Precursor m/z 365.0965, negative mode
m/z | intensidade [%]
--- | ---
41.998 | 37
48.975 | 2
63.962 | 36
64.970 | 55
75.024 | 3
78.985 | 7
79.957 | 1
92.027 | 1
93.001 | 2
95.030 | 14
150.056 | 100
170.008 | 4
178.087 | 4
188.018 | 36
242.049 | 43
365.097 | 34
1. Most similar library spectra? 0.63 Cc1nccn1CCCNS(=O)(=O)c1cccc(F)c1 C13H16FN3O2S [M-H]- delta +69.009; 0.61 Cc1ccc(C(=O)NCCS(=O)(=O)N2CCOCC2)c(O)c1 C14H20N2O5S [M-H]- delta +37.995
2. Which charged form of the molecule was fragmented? [M-H]-
3. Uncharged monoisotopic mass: 366.1050
4. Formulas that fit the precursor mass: C10H22ClF2N4O4P (+0.7 ppm), C17H19FN2O4S (-3.2 ppm), C18H23O4PS (-4.6 ppm); 63 CHNOPSFCl formulas within 5 ppm
5. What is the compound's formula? C17H19FN2O4S
6. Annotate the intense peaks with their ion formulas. 242.049 C10H12NO4S-; 150.056 C8H8NO2-; 64.970 HO2S-; 63.962 O2S-; 41.998 CNO-
7. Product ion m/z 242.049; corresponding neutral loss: C7H6FN
8. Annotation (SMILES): COc1cccc(C(=O)NCCS(=O)(=O)NCc2ccc(F)cc2)c1
9. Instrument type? Orbitrap ID-X, MSn scans merged into one pseudo-MS2
10. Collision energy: stepped or merged NCE 20/30/40/60
